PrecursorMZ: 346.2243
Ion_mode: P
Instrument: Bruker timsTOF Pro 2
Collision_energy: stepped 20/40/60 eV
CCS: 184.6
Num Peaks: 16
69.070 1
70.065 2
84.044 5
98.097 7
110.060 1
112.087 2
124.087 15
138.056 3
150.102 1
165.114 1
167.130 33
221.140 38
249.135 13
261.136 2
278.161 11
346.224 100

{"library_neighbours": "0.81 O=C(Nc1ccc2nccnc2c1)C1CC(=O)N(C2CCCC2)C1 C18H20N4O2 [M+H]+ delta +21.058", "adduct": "[M+H]+", "neutral_mass": "345.2165", "formula": "C18H27N5O2", "rdbe": "8", "groups": "amide; lactam", "smiles": "CC(C)c1nnc2n1CCN(C(=O)C1CC(=O)N(C3CCCC3)C1)C2"}
